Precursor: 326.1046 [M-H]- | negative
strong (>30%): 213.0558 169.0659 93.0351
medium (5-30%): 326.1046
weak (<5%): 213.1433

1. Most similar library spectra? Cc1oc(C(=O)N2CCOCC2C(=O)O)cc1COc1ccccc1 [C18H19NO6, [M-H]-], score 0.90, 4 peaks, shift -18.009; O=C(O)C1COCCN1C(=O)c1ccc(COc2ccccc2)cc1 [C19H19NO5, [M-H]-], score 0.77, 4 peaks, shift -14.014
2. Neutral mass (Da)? 327.1107
3. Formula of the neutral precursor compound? C18H17NO5
4. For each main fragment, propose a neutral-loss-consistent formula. 169.0659 C12H9O-, 93.0351 C6H5O-
5. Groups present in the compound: carboxylic acid, amide, benzene ring, morpholine
6. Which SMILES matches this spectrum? C1OCCN(C(=O)c2ccc(Oc3ccccc3)cc2)C1C(=O)O
7. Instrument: Bruker timsTOF Pro 2
8. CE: 20/40/60 eV combined
9. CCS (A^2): 184.8
